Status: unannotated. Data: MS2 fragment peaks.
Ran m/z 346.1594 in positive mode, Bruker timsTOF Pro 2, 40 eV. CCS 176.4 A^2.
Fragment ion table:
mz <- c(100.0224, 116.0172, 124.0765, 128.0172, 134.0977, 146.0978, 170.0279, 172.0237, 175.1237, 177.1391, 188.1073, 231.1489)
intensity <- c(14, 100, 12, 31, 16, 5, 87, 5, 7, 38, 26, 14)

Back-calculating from [M+H]+, 346.1594 - 1.0073 yields a neutral mass of 345.1521 Da.
Of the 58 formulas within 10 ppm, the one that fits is C18H23N3O2S (+3.0 ppm, RDBE 9).
Main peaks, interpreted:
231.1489 C14H19N2O+, loss of C4H5NOS
188.1073 C12H14NO+, loss of C6H10N2OS
177.1391 C11H17N2+, loss of C7H7NO2S
170.0279 C7H8NO2S+, loss of C11H16N2
134.0977 C9H12N+, loss of C9H12N2O2S
128.0172 C5H6NOS+, loss of C13H18N2O
116.0172 C4H6NOS+, loss of C14H18N2O
Portions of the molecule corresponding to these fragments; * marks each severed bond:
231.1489 *CCC(=O)N1CCN(c2cccc(C)c2)CC1
177.1391 *N1CCN(c2cccc(C)c2)CC1
170.0279 *C(=O)CCn1c(C)csc1=O
128.0172 *Cn1c(C)csc1=O
The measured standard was 4-methyl-3-{3-[4-(3-methylphenyl)piperazin-1-yl]-3-oxopropyl}-2,3-dihydro-1,3-thiazol-2-one (C18H23N3O2S), SMILES Cc1cccc(N2CCN(C(=O)CCn3c(C)csc3=O)CC2)c1.
